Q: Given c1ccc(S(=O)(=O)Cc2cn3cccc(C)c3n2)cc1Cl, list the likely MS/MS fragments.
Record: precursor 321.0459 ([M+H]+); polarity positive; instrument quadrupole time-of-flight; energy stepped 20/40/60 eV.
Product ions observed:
92.050 4, 93.058 4, 119.061 12 C7H7N2+, 131.061 4 C8H7N2+, 145.077 62 C9H9N2+, 146.084 100 C9H10N2+, 321.046 32 C15H14ClN2O2S+
